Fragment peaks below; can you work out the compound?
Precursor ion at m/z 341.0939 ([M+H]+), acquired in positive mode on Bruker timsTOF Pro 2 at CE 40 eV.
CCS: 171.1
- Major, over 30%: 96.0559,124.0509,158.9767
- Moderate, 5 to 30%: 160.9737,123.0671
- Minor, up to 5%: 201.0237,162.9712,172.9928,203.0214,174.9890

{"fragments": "124.0509 C5H6N3O+; 123.0671 C5H7N4+; 96.0559 C4H6N3+", "formula": "C15H18Cl2N4O", "smiles": "CC(C)(CNC(=O)CCc1nnc[nH]1)c1ccc(Cl)c(Cl)c1"}
